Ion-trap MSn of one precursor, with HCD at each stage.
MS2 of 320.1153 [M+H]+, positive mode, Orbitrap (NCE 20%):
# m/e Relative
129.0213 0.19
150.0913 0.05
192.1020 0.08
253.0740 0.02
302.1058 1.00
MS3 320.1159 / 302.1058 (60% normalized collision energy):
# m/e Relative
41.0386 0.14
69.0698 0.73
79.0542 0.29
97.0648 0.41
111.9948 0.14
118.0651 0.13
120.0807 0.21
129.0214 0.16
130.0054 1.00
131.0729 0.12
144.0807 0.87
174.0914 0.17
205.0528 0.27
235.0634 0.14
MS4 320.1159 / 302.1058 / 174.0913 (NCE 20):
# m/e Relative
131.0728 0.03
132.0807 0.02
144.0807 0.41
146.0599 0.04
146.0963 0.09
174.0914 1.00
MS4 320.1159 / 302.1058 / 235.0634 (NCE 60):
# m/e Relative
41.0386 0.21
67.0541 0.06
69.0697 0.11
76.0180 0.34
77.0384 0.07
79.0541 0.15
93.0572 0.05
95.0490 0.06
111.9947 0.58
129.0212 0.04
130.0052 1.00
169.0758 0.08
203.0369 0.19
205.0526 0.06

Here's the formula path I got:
C16H19ClN3O2+, minus H2O gives C16H17ClN3O+, minus C5H5ClN2 gives C11H12NO+
C16H19ClN3O2+, minus H2O gives C16H17ClN3O+, minus C4H5N gives C12H12ClN2O+
{"formula": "C16H18ClN3O2", "smiles": "Clc1ccc(NC(=O)CC2(n3cccc3)CCOCC2)nc1"}
